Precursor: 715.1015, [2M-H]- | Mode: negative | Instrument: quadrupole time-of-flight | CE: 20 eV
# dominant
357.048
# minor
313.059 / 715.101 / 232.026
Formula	C13H12F2N4O4S
